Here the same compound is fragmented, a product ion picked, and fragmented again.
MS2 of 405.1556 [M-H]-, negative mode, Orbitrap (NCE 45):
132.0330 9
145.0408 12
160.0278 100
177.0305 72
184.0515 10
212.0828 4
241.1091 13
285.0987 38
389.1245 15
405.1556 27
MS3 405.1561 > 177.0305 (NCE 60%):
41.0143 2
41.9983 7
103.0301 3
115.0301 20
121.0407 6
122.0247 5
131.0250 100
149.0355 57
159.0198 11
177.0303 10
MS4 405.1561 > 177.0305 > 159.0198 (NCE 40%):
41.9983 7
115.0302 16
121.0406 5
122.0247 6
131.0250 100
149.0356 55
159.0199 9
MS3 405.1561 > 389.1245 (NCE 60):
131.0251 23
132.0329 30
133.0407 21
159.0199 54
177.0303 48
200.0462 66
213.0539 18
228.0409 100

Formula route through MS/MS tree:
C22H21N4O4- -(CH4)-> C21H17N4O4-
What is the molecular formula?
C22H22N4O4
Annotated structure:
COc1ccnc2[nH]cc(C(=O)C(=O)N3CCN(C(=O)c4ccccc4)CC3C)c12
